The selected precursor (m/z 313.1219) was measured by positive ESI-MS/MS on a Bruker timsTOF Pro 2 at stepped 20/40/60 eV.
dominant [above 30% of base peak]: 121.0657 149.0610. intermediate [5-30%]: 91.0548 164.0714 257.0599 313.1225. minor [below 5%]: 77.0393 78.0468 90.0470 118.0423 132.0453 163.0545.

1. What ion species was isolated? [M+H]+
2. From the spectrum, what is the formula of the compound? C14H20N2O4S
3. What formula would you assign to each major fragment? 257.0599 C10H13N2O4S+, 164.0714 C9H10NO2+, 149.0610 C9H9O2+, 121.0657 C8H9O+, 91.0548 C7H7+
4. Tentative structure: COC(=O)c1ccc(CNS(=O)(=O)N2CCCC2C)cc1
